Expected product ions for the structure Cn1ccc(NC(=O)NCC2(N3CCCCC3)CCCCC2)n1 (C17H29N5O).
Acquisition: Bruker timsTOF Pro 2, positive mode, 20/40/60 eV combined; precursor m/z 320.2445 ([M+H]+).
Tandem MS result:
large (over 30%): 320.2459,235.1563,141.0777,124.0509. medium (5 to 30%): 112.1124,96.0558,95.0858,86.0967.
